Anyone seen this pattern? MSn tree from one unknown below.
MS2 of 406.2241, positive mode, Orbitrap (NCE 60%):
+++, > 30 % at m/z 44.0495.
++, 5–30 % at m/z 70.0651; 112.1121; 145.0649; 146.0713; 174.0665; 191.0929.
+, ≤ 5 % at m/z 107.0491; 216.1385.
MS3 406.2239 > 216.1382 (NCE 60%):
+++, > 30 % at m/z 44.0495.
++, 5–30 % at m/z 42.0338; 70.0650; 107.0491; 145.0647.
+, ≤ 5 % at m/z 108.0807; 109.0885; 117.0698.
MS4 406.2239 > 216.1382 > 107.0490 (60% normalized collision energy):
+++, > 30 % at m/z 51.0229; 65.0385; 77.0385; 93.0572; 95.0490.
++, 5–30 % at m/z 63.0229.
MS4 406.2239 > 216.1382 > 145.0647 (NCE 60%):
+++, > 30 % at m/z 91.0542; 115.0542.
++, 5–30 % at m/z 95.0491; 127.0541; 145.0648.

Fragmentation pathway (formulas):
C23H28N5O2+ -(C9H10N4O)-> C14H18NO+ -(C7H11N)-> C7H7O+
C23H28N5O2+ -(C9H10N4O)-> C14H18NO+ -(C4H9N)-> C10H9O+
adduct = [M+H]+
formula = C23H27N5O2
smiles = Cc1cc(C(=O)NC2CC3(CCN(C)CC3)Oc3ccccc32)c2c(C)[nH]nc2n1
